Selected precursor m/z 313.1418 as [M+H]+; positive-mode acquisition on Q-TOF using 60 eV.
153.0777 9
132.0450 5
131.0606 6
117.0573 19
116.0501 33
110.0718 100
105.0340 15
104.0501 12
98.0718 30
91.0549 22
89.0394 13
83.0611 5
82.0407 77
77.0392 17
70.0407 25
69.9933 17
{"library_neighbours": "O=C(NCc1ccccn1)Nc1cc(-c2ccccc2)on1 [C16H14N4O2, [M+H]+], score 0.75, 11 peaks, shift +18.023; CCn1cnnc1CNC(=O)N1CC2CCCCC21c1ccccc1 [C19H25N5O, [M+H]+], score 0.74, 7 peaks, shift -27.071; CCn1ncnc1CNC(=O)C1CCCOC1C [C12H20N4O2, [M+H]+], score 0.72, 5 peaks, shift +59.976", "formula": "C15H16N6O2", "precursor_ion": "C15H17N6O2+", "fragments": "116.0501 C8H6N+, 110.0718 C5H8N3+, 98.0718 C4H8N3+, 82.0407 C3H4N3+, 70.0407 C2H4N3+", "diagnostic_ions": "77.0392 = phenyl", "rdbe": "11", "smiles": "CCn1cnnc1CNC(=O)Nc1cc(-c2ccccc2)on1"}
